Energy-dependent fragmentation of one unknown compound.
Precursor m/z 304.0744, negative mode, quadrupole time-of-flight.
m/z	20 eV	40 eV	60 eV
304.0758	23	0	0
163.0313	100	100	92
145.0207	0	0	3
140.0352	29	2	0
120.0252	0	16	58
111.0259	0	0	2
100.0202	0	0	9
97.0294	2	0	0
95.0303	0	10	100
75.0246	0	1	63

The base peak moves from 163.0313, C8H4FN2O-, at the lowest energy to 95.0303, C6H4F-, at the highest.
{"adduct": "[M-H]-", "fragments": "163.0313 C8H4FN2O-; 140.0352 C6H6NO3-; 95.0303 C6H4F-", "formula": "C14H12FN3O4", "smiles": "O=C(NC1CC(C(=O)O)C1)c1noc(-c2cccc(F)c2)n1"}
